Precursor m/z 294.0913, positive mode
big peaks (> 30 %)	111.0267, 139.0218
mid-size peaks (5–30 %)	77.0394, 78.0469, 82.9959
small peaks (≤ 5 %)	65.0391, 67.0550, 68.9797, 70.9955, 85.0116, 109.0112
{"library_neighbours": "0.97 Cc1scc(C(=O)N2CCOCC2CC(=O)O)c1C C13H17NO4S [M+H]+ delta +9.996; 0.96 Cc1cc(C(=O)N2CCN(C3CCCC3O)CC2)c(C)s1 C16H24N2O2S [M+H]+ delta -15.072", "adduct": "[M+H]+", "candidate_formulas": "C13H15N3O3S (+2.1 ppm), C14H8FN7 (+5.1 ppm), C6H18ClFN5O3P (+7.0 ppm), C7H15ClF3N5O2 (-8.9 ppm); 42 CHNOPSFCl formulas within 10 ppm", "formula": "C13H15N3O3S", "fragments": "139.0218 C7H7OS+, 111.0267 C6H7S+", "smiles": "Cc1scc(C(=O)N2CCOCC2c2ncon2)c1C", "name": "4-(4,5-dimethylthiophene-3-carbonyl)-3-(1,2,4-oxadiazol-3-yl)morpholine", "instrument": "Bruker timsTOF Pro 2", "collision_energy": "60 eV", "ccs": "233.5"}
